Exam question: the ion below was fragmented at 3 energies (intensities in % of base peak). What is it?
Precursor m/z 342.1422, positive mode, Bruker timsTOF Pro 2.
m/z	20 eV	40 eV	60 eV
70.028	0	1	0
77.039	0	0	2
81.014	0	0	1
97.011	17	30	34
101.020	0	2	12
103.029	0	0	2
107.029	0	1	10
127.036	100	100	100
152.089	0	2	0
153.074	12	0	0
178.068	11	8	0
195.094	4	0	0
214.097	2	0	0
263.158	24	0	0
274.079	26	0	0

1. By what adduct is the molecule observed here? [M+H]+
2. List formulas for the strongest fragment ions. 274.079 C14H10F2N3O+; 178.068 C10H9FNO+; 127.036 C7H5F2+; 107.029 C7H4F+
3. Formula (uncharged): C19H17F2N3O
4. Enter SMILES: N#Cc1ccc(C(=O)N(Cc2cc(F)ccc2F)C2CCCC2)nc1
